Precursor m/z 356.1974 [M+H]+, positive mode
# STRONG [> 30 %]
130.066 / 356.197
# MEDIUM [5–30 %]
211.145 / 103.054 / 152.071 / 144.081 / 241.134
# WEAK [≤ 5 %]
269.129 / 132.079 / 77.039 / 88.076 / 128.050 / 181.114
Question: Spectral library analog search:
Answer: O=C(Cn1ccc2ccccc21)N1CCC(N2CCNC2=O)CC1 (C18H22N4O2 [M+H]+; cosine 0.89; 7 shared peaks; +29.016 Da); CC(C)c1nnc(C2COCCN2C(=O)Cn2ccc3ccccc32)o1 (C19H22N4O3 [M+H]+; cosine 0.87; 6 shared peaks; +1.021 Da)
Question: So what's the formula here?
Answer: C20H25N3O3
Question: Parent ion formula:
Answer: C20H26N3O3+
Question: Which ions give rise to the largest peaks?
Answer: 269.129 C16H17N2O2+; 241.134 C15H17N2O+; 211.145 C11H19N2O2+; 152.071 C8H10NO2+; 132.079 C9H10N+; 130.066 C9H8N+; 88.076 C4H10NO+; 77.039 C6H5+
Question: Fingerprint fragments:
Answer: 77.039 = phenyl
Question: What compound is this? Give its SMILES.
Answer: O=C(Cn1ccc2ccccc21)N1CCCC(C(=O)N2CCOCC2)C1
Question: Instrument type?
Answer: Bruker timsTOF Pro 2
Question: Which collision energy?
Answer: stepped 20/40/60 eV
Question: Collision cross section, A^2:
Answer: 183.5
